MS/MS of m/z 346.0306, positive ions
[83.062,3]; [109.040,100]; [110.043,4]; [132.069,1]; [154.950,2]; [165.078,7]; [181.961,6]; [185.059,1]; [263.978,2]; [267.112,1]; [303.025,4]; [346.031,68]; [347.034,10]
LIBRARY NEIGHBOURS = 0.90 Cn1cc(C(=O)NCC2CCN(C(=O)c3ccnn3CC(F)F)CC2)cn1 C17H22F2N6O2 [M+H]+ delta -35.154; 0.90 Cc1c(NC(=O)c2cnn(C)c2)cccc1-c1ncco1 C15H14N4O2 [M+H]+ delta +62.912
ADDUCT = [M+H]+
NEUTRAL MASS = 345.0225
FORMULA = C14H12BrN5O
FRAGMENTS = 109.040 C5H5N2O+
GROUPS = amide, benzene ring, pyrazole, aryl bromide
SMILES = Cn1nccc1C(=O)Nc1cnn(-c2ccccc2Br)c1
INSTRUMENT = Bruker timsTOF Pro 2
COLLISION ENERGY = stepped 20/40/60 eV
CCS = 174.6
